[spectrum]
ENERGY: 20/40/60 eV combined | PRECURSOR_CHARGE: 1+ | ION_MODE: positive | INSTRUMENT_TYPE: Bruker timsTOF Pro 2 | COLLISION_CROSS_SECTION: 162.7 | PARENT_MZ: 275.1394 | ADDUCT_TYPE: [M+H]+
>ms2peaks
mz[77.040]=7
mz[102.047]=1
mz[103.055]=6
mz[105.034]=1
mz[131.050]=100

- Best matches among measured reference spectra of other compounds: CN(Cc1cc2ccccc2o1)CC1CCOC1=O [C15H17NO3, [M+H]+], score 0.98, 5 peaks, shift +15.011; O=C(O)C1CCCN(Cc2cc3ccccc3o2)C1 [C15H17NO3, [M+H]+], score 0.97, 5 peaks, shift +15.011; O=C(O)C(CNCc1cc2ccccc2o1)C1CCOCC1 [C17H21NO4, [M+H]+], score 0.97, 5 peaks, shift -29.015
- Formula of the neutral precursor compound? C15H18N2O3
- PRECURSOR_FORMULA: C15H19N2O3+
- Fragment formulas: 131.050 C9H7O+; 103.055 C8H7+; 77.040 C6H5+
- Are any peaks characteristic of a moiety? 77.040 = phenyl
- Which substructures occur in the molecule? amide; tertiary amine; benzene ring; morpholine; furan
- Best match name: (2R,3S)-4-[(1-benzofuran-2-yl)methyl]-2-methylmorpholine-3-carboxamide
- In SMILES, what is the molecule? CC1OCCN(Cc2cc3ccccc3o2)C1C(N)=O
